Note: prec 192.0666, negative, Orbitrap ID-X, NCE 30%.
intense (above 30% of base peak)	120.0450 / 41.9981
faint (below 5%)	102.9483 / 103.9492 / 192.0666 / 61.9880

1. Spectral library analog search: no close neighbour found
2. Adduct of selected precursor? [M-H]-
3. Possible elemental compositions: C10H11NO3 (-0.1 ppm), C8H13F2NS (+1.0 ppm), C5H12ClN5O (+4.3 ppm)
4. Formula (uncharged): C10H11NO3
5. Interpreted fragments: 120.0450 C7H6NO-, 41.9981 CNO-
6. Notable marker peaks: 41.9981 = cyanate
7. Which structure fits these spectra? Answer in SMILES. O=C(O)CCNC(=O)c1ccccc1
8. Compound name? Betamipron
